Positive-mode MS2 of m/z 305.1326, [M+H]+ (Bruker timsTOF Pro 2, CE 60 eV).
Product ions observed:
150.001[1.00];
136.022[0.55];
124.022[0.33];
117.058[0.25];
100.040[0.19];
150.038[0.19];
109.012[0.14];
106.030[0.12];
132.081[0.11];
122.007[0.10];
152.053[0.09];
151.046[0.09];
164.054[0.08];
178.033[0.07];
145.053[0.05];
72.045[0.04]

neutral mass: 304.1245
candidate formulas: C10H19F3N2O5 (+2.4 ppm), C16H20N2O2S (+2.5 ppm), C14H22FO4P (+4.4 ppm), C10H20ClF3N4O (-8.1 ppm); 42 CHNOPSFCl formulas within 10 ppm
formula: C16H20N2O2S
smiles: c1cccc2c1N(C(=O)CCC(=O)NCC1CC1)CCS2
